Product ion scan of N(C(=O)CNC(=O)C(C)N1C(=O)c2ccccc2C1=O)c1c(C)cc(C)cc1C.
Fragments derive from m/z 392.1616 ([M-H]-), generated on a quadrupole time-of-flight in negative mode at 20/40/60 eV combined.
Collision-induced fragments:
m/z  INTENSITY
392.161  100
146.024  67
191.119  19
174.055  10
217.098  9
134.098  6
159.033  5
173.108  4
